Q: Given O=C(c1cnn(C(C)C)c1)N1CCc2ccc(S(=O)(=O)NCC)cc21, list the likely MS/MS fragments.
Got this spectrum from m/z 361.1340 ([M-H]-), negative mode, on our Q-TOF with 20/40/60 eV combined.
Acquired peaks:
m/z 64.9708 intensiteit 22
m/z 108.0127 intensiteit 99
m/z 117.0586 intensiteit 109
m/z 159.0929 intensiteit 21
m/z 161.1089 intensiteit 46
m/z 180.0129 intensiteit 42
m/z 181.0202 intensiteit 142
m/z 223.0552 intensiteit 50
m/z 225.0705 intensiteit 448
m/z 251.0503 intensiteit 32
m/z 255.1261 intensiteit 21
m/z 319.0881 intensiteit 40
m/z 361.1346 intensiteit 999
Ion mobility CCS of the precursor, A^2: 182.7
